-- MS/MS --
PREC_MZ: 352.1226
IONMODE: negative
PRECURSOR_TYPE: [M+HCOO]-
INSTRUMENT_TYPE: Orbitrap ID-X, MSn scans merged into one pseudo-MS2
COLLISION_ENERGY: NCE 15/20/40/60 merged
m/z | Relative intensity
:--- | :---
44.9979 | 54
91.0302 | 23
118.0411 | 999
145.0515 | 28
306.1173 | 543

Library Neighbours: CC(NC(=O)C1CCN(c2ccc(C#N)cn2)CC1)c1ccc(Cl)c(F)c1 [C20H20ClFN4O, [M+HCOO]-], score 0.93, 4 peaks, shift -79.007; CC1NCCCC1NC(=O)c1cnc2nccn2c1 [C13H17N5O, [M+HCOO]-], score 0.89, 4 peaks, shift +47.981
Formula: C14H15F2N5O
Neutral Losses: CH2O2 (formic acid from the adduct) to 306.1173
Smiles: O=C(NC1CCC(F)(F)CC1)c1cccnc1-n1cncn1
